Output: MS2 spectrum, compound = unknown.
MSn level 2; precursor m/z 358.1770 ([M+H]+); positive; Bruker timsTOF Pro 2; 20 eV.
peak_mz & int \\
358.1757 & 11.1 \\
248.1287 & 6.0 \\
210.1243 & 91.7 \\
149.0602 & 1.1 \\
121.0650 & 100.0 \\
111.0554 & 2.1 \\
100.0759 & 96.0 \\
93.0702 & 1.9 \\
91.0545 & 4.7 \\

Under [M+H]+, neutral M equals 358.1770 - 1.0073 = 357.1697 Da.
53 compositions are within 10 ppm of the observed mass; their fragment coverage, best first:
C12H23N9O2S +0.5 ppm, 100%
C16H24FN3O5 -0.8 ppm, 100%
C19H23N3O4 +2.4 ppm, 100%
Candidate C19H23N3O4 preferred (+2.4 ppm, RDBE 10); candidates such as C12H23N9O2S achieve the same coverage only with more heteroatom kinds.
Explaining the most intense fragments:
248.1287 C14H18NO3+, loss of C5H6N2O
210.1243 C10H16N3O2+, loss of C9H8O2
121.0650 C8H9O+, loss of C11H15N3O3
100.0759 C5H10NO+, loss of C14H14N2O3; methylene-morpholinium
91.0545 C7H7+, loss of C12H17N3O4; benzyl/tropylium
Here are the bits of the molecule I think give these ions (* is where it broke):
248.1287 *C1C(C)OCCN1C(=O)Cc1ccccc1OC
210.1243 *N1CCOC(C)C1c1nc(C2CC2)no1
121.0650 *Cc1ccccc1OC
100.0759 *C1C(C)OCCN1*
We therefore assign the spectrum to COc1ccccc1CC(=O)N1CCOC(C)C1c1nc(C2CC2)no1, a compound of formula C19H23N3O4.
